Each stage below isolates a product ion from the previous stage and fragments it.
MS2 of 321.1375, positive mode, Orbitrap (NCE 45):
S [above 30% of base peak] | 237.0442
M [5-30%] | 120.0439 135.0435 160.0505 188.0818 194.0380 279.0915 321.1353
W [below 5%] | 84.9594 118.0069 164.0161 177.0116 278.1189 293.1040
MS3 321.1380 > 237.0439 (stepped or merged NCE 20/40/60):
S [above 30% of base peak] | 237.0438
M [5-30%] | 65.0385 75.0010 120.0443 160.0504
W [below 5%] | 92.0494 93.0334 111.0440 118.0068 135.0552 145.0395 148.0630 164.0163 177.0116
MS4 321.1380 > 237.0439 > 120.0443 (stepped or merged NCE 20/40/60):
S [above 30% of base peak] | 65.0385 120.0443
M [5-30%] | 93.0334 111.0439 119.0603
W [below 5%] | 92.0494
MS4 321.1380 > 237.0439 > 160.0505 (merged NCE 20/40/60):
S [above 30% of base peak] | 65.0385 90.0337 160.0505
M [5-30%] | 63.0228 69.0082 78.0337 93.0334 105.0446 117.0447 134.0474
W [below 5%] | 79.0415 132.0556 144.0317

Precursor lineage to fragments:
C15H21N4O2S+ -(C6H12)-> C9H9N4O2S+
Ion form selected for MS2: [M+H]+. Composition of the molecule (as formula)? C15H20N4O2S. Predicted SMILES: CC(C)Oc1ccccc1Nc1nc(=O)[nH]nc1SCCC.
